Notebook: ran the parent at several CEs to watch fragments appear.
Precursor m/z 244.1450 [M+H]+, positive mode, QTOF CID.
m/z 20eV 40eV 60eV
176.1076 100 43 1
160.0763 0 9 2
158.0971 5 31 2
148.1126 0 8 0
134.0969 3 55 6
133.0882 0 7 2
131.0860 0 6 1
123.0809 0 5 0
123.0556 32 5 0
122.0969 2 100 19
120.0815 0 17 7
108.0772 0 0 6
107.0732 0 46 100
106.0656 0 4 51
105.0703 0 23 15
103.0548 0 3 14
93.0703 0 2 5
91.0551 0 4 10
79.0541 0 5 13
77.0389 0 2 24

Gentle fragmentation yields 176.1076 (C11H14NO+) as the main ion, while stronger fragmentation makes 107.0732 (C7H9N+) the main ion.
- Assign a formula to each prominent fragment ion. 176.1076 C11H14NO+, 158.0971 C11H12N+, 134.0969 C9H12N+, 123.0556 C6H7N2O+, 122.0969 C8H12N+, 120.0815 C8H10N+, 107.0732 C7H9N+, 106.0656 C7H8N+
- What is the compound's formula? C14H17N3O
- Compound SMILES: Cc1ccc(NC(=O)CCn2cccn2)cc1C
